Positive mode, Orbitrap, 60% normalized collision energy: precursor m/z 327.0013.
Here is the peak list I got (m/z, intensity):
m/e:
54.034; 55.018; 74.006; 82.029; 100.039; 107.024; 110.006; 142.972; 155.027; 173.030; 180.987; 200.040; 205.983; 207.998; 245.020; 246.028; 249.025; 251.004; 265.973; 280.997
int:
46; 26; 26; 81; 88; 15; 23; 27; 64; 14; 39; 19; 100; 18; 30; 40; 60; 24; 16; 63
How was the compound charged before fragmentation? [M+H]+. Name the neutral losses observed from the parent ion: CH2O2 (formic acid (or H2O + CO)) to 280.997. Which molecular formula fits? C13H11ClN2O2S2. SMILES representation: CSc1ncc(CC(=O)O)c(Sc2ccc(Cl)cc2)n1.
